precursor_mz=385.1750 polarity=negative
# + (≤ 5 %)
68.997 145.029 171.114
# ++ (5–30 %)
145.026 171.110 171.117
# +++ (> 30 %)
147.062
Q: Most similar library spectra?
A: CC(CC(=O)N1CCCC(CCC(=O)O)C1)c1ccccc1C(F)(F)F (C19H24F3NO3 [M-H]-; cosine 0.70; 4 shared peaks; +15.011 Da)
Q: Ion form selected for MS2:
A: [M-H]-
Q: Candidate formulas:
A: C19H25F3N2O3 (+1.4 ppm), C25H26N2S (+1.6 ppm), C16H26N4O7 (+5.5 ppm); 85 CHNOPSFCl formulas within 10 ppm
Q: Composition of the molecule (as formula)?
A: C19H25F3N2O3
Q: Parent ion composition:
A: C19H24F3N2O3-
Q: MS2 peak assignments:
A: 171.114 C8H15N2O2-, 147.062 C10H8F-, 145.026 C7H4F3-
Q: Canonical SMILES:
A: CC(CC(=O)N1CCC(N(C)CC(=O)O)CC1)c1ccccc1C(F)(F)F
Q: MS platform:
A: Bruker timsTOF Pro 2
Q: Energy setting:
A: 60 eV
Q: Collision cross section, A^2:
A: 184.9
